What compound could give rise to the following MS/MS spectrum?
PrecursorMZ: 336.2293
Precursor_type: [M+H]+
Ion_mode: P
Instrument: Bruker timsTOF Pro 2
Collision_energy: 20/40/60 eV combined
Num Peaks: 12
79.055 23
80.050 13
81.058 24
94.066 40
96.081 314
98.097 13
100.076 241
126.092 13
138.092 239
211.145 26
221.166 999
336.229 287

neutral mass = 335.2209
precursor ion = C18H30N3O3+
fragments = 221.166 C13H21N2O+, 100.076 C5H10NO+, 96.081 C6H10N+
diagnostic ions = 100.076 = methylene-morpholinium
formula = C18H29N3O3
rdbe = 6
groups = amide; tertiary amine; piperidine; morpholine
smiles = CC(C)(C)c1cnc(CN2CCCCC2C(=O)N2CCOCC2)o1
